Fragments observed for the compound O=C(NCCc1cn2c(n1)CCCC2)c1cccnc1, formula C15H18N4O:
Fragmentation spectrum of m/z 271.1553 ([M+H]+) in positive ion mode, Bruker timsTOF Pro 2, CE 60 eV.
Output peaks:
67.043  6 | 68.050  3 |
78.035  48 | 80.050  21 |
82.066  3 | 94.053  5 |
94.066  4 | 95.061  9 |
106.030  10 | 107.061  100 |
108.069  80 | 121.077  10 |
133.077  7 | 134.084  7 |
136.100  15 | 149.108  59
CCS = 167.4
